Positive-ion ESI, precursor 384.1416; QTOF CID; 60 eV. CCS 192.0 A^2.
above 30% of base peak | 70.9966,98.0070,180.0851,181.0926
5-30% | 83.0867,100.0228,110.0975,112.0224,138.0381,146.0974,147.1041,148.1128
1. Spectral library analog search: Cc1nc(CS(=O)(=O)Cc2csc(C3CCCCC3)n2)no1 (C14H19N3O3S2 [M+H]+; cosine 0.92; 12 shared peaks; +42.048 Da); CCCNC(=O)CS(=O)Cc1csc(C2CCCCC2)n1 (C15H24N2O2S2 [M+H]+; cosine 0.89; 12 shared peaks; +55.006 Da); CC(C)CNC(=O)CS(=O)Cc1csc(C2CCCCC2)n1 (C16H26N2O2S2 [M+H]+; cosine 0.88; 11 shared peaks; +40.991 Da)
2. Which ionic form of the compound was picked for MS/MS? [M+H]+
3. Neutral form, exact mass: 383.1337
4. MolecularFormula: C17H25N3O3S2
5. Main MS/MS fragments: 181.0926 C10H15NS+, 180.0851 C10H14NS+, 138.0381 C7H8NS+, 112.0224 C5H6NS+, 100.0228 C4H6NS+, 98.0070 C4H4NS+, 83.0867 C6H11+
6. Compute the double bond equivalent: 7
7. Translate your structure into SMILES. CC(C)(C)c1nc(CS(=O)(=O)Cc2csc(C3CCCCC3)n2)no1
8. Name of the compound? 5-tert-butyl-3-{[(2-cyclohexyl-1,3-thiazol-4-yl)methanesulfonyl]methyl}-1,2,4-oxadiazole
